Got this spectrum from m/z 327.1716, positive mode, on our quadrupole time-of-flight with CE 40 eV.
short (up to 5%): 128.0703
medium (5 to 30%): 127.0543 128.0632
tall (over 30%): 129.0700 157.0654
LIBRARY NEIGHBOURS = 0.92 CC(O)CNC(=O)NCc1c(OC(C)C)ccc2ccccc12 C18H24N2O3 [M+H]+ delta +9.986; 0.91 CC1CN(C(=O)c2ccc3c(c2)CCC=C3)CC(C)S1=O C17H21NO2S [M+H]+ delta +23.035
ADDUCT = [M+H]+
NEUTRAL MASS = 326.1630
CANDIDATE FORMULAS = C19H22N2O3 (+3.9 ppm), C19H22F4 (-4.4 ppm), C15H28ClFO4 (-5.2 ppm), C15H26F3O2P (+6.4 ppm), C14H31ClN2S2 (+8.0 ppm); 39 CHNOPSFCl formulas within 10 ppm
FORMULA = C19H22N2O3
PRECURSOR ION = C19H23N2O3+
FRAGMENTS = 157.0654 C11H9O+, 129.0700 C10H9+, 128.0703 C6H10NO2+, 128.0632 C10H8+, 127.0543 C10H7+
GROUPS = amide; benzene ring; pyrrolidine; furan
SMILES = CCC(=O)N1CCC(C(=O)NC(c2ccccc2)c2ccco2)C1
NAME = N-[(furan-2-yl)(phenyl)methyl]-1-propanoylpyrrolidine-3-carboxamide
